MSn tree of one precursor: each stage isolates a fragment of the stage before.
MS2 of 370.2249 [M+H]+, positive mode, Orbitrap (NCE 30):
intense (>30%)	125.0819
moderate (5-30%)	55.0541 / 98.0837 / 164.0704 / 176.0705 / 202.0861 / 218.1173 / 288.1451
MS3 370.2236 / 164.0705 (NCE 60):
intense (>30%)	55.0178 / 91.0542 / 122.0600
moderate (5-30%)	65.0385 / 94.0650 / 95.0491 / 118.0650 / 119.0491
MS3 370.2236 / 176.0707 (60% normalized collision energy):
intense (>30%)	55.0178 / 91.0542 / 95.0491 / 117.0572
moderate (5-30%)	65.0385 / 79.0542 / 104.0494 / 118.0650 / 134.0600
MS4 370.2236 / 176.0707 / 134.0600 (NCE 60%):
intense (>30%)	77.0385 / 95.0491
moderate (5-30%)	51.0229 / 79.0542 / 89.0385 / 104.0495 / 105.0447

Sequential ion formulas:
C20H28N5O2+, minus C11H18N4 gives C9H10NO2+
C20H28N5O2+, minus C10H18N4 gives C10H10NO2+, minus C2H2O gives C8H8NO+
Q: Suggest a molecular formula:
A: C20H27N5O2
Q: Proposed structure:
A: O=C1CCc2cc(OCCCCc3nnnn3C3CCCCC3)ccc2N1
Q: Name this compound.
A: cilostazol
